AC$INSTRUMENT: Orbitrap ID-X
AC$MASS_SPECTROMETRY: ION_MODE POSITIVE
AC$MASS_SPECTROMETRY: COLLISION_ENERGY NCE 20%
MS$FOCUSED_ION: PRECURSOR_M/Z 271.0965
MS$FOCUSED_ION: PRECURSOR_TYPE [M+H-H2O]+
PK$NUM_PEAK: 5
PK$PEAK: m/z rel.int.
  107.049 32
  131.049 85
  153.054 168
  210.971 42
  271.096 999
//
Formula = C16H16O5
Fragments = 153.054 C8H9O3+, 131.049 C9H7O+, 107.049 C7H7O+
Diagnostic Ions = 107.049 = hydroxybenzyl
Rdbe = 9
Np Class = Shikimates and Phenylpropanoids / Flavonoids
Groups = ketone, phenol, methoxy, benzene ring
Smiles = COc1cc(O)cc(O)c1CCC(=O)c1ccc(O)cc1
Name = Loureirin D
Reported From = Dracaena cochinchinensis
